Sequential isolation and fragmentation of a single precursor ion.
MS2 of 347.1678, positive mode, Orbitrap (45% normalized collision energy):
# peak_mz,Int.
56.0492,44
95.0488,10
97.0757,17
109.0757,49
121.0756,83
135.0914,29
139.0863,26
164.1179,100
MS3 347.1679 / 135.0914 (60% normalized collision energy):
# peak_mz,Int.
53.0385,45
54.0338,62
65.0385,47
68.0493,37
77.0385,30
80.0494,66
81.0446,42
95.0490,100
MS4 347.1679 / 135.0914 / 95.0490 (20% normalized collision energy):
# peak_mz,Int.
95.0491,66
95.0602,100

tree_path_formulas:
C18H21F2N4O+, minus C10H10F2N2O gives C8H11N2+
{"adduct": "[M+H]+", "formula": "C18H20F2N4O", "smiles": "O=C(NC(c1ccccc1)C(F)F)N1CCn2nc(C3CC3)cc2C1"}
